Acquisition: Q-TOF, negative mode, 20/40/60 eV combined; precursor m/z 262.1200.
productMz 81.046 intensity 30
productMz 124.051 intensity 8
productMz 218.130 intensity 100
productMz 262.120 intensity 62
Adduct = [M-H]-
Candidate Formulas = C13H17N3O3 (+1.1 ppm), C11H19F2N3S (+1.9 ppm), C10H18FN3O4 (-3.3 ppm), C7H18N7O2P (+5.0 ppm), C13H17F4N (-9.3 ppm); 11 CHNOPSFCl formulas within 10 ppm
Formula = C13H17N3O3
Precursor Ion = C13H16N3O3-
Neutral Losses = CO2 (carbon dioxide) to 218.130
Rdbe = 7
Groups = carboxylic acid; amide; pyrrolidine; imidazole
Smiles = c1ncc(C(=O)N2CC(C(=O)O)C(C3CC3)C2)n1C
